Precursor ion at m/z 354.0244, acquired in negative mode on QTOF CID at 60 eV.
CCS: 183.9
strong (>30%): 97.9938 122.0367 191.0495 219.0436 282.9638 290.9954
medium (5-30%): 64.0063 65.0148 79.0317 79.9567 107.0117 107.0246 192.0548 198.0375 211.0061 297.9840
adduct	[M-H]-
neutral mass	355.0313
candidate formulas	C15H15Cl2N3OS (+1.1 ppm), C13H20Cl2NO2PS (-3.6 ppm), C9H9F4N7S2 (+5.6 ppm), C10H15ClFN5O2S2 (-6.5 ppm); 129 CHNOPSFCl formulas within 10 ppm
formula	C15H15Cl2N3OS
fragments	282.9638 C12H7Cl2NOS-; 97.9938 C3H2N2S-
smiles	CNc1nc(C(=O)N2CCc3cc(Cl)c(Cl)cc3C2C)cs1
